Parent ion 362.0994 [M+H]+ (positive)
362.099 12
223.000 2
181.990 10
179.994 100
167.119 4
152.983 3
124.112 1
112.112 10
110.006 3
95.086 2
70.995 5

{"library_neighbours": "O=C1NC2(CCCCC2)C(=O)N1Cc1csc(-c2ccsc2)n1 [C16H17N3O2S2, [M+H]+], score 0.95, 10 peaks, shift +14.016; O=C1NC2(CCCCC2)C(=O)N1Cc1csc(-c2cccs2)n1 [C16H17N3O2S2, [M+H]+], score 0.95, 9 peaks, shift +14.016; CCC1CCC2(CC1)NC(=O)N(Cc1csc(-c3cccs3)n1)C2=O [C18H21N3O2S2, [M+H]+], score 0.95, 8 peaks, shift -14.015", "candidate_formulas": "C9H12F5N7O3 (-0.2 ppm), C17H19N3O2S2 (+0.7 ppm), C16H19Cl2F2N3 (-0.8 ppm), C10H17ClN9O2P (-2.8 ppm); 106 CHNOPSFCl formulas within 10 ppm", "formula": "C17H19N3O2S2", "smiles": "n1c(CN2C(=O)NC3(CCCCCC3)C2=O)csc1-c1cccs1", "instrument": "Bruker timsTOF Pro 2", "collision_energy": "40 eV", "ccs": "184.7"}
